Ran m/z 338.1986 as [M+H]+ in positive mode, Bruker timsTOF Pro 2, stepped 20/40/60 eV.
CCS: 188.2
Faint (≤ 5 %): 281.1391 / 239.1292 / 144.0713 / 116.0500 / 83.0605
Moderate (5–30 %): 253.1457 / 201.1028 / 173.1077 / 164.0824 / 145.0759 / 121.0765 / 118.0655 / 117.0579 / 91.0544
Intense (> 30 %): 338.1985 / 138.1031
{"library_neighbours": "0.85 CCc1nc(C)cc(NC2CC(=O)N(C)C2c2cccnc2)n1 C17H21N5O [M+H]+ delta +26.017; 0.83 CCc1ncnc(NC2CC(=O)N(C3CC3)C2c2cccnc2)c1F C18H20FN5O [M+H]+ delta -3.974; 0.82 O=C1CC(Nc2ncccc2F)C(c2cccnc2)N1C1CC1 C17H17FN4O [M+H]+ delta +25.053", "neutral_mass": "337.1903", "formula": "C19H23N5O", "smiles": "CCc1nc(C)cc(NC2CC(=O)N(C3CC3)C2c2cccnc2)n1", "name": "(4R,5S)-1-cyclopropyl-4-[(2-ethyl-6-methylpyrimidin-4-yl)amino]-5-(pyridin-3-yl)pyrrolidin-2-one"}
